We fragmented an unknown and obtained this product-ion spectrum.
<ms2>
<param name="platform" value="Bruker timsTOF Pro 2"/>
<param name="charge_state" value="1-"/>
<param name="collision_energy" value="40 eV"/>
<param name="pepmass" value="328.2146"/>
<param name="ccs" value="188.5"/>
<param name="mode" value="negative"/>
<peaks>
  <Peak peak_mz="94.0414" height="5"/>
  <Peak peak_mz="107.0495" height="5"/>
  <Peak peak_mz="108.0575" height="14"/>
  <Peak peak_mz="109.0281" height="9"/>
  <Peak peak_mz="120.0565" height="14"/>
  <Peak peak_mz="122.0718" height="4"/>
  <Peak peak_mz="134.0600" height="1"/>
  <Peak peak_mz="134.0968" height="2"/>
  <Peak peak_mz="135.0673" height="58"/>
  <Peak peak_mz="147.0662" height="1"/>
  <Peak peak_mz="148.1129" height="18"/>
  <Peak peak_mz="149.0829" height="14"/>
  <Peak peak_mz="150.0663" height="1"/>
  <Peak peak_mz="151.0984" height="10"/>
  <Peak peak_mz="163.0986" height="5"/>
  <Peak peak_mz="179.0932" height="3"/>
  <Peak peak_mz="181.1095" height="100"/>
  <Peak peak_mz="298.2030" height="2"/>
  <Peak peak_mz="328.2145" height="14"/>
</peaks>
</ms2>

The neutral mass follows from [M-H]- as 328.2146 + 1.0073 = 329.2219 Da.
Note: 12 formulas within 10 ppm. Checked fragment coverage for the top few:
C18H27N5O +1.0 ppm, 97%
C15H28FN5O2 -2.5 ppm, 98%
C15H31N5OS -9.3 ppm, 96%
Tie-break: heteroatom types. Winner C18H27N5O (+1.0 ppm, RDBE 8); runner-up C15H28FN5O2 needs more element kinds.
Fragment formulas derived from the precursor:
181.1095 C8H13N4O-, loss of C10H13N
163.0986 C8H11N4-, loss of C10H15NO
151.0984 C7H11N4-, loss of C11H15NO
149.0829 C7H9N4-, loss of C11H17NO
148.1129 C10H14N-, loss of C8H12N4O
135.0673 C6H7N4-, loss of C12H19NO
120.0565 C6H6N3-, loss of C12H20N2O
109.0281 C4H3N3O-, loss of C14H23N2
108.0575 C5H6N3-, loss of C13H20N2O
Hence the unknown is Cc1nc(C(C)C)ccc1CN(C)CC1OCCC1c1ncn[nH]1, corresponding to C18H27N5O.
